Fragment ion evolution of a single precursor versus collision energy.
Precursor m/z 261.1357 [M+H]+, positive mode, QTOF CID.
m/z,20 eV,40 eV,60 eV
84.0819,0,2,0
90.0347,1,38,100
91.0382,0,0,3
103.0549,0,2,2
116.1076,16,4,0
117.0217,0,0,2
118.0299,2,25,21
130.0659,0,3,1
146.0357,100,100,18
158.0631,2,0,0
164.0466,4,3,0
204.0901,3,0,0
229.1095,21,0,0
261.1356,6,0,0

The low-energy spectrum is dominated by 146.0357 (C7H4N3O+), the high-energy spectrum by 90.0347 (C6H4N+).
{"fragments": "229.1095 C12H13N4O+, 146.0357 C7H4N3O+, 116.1076 C6H14NO+, 90.0347 C6H4N+", "formula": "C13H16N4O2", "name": "N-cyclopropyl-N-(2-methoxyethyl)-1H-1,2,3-benzotriazole-7-carboxamide", "smiles": "C(CN(C(=O)c1cccc2nn[nH]c12)C1CC1)OC"}
